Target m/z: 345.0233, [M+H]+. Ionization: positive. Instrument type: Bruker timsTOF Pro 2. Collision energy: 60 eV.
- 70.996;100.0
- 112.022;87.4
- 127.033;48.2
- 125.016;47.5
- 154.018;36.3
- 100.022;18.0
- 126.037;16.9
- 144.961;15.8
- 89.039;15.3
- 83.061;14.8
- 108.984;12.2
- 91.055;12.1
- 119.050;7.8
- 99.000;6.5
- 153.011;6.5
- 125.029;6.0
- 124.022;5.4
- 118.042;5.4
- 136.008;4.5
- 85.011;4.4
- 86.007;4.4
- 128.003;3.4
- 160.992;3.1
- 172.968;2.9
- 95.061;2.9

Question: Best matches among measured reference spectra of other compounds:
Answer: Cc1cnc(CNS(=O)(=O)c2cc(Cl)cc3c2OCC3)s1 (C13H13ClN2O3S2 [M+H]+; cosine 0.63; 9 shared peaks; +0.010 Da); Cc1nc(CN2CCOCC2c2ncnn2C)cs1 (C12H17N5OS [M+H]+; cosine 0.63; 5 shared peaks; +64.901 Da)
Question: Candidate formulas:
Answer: C10H15ClFN2O4PS (-0.7 ppm), C15H3F3N4O3 (+0.9 ppm), C14H14Cl2N2O2S (+2.1 ppm), C14H5FN4O6 (-9.6 ppm); 143 CHNOPSFCl formulas within 10 ppm
Question: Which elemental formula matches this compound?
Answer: C14H14Cl2N2O2S
Question: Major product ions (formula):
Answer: 127.033 C5H7N2S+, 125.016 C7H6Cl+, 112.022 C5H6NS+, 108.984 C6H2Cl+, 100.022 C4H6NS+
Question: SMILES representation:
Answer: Cc1nc(CNC(=O)C(C)Oc2cccc(Cl)c2Cl)cs1
